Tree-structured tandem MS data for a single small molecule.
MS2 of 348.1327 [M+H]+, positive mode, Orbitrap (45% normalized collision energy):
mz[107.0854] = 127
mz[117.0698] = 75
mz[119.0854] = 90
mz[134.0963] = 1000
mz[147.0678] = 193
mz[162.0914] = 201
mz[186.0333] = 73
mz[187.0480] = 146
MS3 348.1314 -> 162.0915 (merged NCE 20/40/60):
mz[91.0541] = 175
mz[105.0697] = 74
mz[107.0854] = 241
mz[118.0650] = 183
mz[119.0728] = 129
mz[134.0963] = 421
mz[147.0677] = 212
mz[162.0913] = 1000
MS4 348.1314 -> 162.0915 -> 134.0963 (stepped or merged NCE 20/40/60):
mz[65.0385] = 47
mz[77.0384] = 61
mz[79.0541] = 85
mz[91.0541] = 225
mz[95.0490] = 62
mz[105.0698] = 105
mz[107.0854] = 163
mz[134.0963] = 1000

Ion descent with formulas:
C18H17F3N3O+ -(C8H5F3N2)-> C10H12NO+ -(CO)-> C9H12N+
Formula	C18H16F3N3O
Smiles	Cc1cc(C)cc(NC(=O)Cn2c(C(F)(F)F)nc3ccccc32)c1
Name	N-(3,5-dimethylphenyl)-2-[2-(trifluoromethyl)-1H-benzimidazol-1-yl]acetamide
